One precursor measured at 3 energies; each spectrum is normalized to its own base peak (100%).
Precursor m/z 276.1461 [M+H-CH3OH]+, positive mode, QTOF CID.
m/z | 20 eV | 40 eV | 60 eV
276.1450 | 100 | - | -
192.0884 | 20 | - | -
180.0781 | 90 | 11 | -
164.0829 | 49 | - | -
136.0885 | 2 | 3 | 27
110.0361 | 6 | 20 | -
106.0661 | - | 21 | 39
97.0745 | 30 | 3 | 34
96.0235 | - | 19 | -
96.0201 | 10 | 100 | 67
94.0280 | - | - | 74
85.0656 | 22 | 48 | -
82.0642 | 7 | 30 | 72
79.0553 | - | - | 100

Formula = C14H21N5O3
Smiles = CCC(C)(OC)c1noc(-c2cn(C3CCOCC3)nn2)n1
